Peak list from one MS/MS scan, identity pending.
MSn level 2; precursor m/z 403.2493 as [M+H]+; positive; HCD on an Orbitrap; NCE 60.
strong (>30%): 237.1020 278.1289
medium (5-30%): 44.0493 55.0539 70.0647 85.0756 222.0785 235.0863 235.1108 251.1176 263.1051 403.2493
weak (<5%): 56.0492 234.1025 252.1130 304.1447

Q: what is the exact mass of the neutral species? 402.2420. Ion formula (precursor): C25H31N4O+. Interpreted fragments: 278.1289 C17H16N3O+; 263.1051 C16H13N3O+; 237.1020 C15H13N2O+; 235.0863 C15H11N2O+; 222.0785 C14H10N2O+; 85.0756 C4H9N2+; 70.0647 C4H8N+; 55.0539 C4H7+. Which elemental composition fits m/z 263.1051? C16H13N3O+. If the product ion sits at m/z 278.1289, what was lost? C8H15N. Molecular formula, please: C25H30N4O. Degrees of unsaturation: 13. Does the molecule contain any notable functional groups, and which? methoxy; tertiary amine; aniline nitrogen; benzene ring; piperazine; pyrimidine. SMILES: COc1ccc(-c2nc(N3CCN(C4CCCCC4)CC3)c3ccccc3n2)cc1.
